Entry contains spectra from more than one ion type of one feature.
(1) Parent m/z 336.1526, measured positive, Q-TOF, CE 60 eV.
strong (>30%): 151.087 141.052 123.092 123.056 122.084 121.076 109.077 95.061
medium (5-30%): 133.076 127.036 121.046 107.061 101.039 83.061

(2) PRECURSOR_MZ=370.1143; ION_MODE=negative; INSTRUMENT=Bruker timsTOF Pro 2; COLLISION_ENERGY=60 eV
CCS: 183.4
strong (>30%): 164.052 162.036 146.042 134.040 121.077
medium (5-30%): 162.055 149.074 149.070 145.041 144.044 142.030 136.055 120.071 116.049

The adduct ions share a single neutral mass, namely 335.1453 from 336.1526 as [M+H]+; 335.1449 from 370.1143 as [M+Cl]-.
{"formula": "C17H19F2N3O2", "fragments": "from the [M+Cl]- precursor, 162.036 C9H5FNO-; 144.044 C9H6NO-; 134.040 C8H5FN-; 121.077 C7H9N2-; 116.049 C8H6N-", "smiles": "Cc1c[nH]c(C2(NC(=O)CCc3cccc(F)c3F)CCOC2)n1", "name": "3-(2,3-difluorophenyl)-N-[3-(4-methyl-1H-imidazol-2-yl)oxolan-3-yl]propanamide"}
